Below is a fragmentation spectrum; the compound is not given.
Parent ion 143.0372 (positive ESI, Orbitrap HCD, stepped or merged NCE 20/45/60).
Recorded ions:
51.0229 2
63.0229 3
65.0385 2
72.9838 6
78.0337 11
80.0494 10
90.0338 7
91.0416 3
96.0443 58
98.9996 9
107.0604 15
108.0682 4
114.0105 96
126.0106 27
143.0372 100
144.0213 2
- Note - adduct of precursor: [M+H]+
- From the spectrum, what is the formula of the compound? C6H7ClN2
- What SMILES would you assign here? NCc1ccnc(Cl)c1
